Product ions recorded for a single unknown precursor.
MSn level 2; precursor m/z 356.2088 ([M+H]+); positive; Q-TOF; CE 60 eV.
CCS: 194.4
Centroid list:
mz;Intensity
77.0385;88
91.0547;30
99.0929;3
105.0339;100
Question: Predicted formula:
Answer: C19H25N5O2
Question: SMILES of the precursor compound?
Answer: Cc1nn(C)c(C)c1NC(=O)CN1CCN(C(=O)c2ccccc2)CC1
